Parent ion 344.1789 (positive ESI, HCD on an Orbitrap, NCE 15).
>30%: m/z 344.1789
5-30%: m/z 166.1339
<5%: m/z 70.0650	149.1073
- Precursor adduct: [M+H]+
- Neutral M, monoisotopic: 343.1718
- Molecular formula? C19H25N3OS
- Contained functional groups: amide; thioether; benzene ring; piperidine; pyrazole
- Propose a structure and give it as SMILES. CSc1ccc(CCC(=O)N2CCCC(c3cnn(C)c3)C2)cc1
